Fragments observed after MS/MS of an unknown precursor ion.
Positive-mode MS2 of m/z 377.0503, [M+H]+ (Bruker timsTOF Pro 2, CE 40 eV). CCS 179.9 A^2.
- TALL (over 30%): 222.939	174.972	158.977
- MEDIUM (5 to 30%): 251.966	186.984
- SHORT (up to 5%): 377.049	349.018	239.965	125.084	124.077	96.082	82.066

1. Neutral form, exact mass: 376.0415
2. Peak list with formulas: 349.018 C13H15Cl2N2O3S+; 222.939 C7H5Cl2O2S+; 158.977 C7H5Cl2+; 125.084 C7H11NO+; 82.066 C5H8N+
3. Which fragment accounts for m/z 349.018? C13H15Cl2N2O3S+
4. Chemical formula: C15H18Cl2N2O3S
5. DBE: 7
6. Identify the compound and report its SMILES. C1CC(C(=O)NC2CN(S(=O)(=O)c3c(Cl)ccc(C)c3Cl)C2)C1
